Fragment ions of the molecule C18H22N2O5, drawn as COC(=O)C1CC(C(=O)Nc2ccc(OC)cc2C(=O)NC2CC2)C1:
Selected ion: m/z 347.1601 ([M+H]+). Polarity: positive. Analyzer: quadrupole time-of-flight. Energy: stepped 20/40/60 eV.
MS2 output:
290.1040; 100
202.0897; 18
184.0811; 17
141.0572; 15
150.0559; 13
158.0656; 12
108.0576; 11
188.0643; 10
230.0809; 10
231.0859; 9
258.0806; 7
